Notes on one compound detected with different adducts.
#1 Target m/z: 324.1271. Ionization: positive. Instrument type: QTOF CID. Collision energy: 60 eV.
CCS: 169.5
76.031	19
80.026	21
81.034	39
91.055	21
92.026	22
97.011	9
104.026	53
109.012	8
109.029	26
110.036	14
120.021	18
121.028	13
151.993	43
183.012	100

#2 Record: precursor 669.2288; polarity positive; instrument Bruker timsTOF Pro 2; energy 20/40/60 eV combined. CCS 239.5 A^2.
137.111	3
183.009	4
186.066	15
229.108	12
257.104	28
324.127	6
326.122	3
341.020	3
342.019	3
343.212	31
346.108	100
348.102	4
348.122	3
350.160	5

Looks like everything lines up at 323.1198 from 324.1271 as [M+H]+, 323.1198 from 669.2288 as [2M+Na]+ neutral.
1. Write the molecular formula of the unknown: C16H21NO4S
2. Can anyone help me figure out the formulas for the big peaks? from the [M+H]+ precursor, 183.012 C8H7O3S+, 151.993 C7H4O2S+, 109.029 C6H5O2+, 104.026 C7H4O+, 81.034 C5H5O+
3. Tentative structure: c1cccc(C(=O)N2CCC3(CCCOC3)C2)c1S(C)(=O)=O
